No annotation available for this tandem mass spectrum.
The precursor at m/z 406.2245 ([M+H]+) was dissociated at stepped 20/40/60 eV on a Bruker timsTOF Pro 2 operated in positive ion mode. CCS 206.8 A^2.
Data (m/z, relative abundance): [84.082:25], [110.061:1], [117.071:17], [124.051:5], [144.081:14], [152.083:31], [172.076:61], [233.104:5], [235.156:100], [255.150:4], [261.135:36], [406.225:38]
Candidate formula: C23H27N5O2
Molecular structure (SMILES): Cc1cc(C)c2cc(C(=O)N3CCCC(n4ncc(N5CCC5)cc4=O)C3)[nH]c2c1
